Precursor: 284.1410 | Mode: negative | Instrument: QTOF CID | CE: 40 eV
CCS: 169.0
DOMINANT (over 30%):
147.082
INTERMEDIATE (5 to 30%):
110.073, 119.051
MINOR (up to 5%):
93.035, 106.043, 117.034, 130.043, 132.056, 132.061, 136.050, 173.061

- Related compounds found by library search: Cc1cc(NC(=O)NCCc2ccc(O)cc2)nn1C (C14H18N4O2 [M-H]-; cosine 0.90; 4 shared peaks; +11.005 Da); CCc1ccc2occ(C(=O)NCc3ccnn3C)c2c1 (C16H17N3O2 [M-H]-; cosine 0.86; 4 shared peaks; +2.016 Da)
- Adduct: [M-H]-
- Which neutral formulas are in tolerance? C11H22F3N3S (-1.3 ppm), C16H19N3O2 (+1.9 ppm), C8H24ClN7S (-6.9 ppm), C11H25FNO4P (-7.9 ppm); 21 CHNOPSFCl formulas within 10 ppm
- Give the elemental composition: C16H19N3O2
- Any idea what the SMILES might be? Cc1n[nH]c(C)c1NC(=O)CC1CCOc2ccccc21
